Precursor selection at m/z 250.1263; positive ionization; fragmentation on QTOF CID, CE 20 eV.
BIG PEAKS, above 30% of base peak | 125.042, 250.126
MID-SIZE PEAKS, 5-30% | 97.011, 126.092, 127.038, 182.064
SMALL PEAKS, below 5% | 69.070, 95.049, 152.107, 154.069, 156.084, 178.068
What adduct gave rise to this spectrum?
[M+H-NH3]+
Q: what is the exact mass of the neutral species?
266.1453
State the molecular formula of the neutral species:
C14H22N2OS
Deduced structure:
CC(Cc1cccs1)N(C)C(=O)CC1(N)CCC1
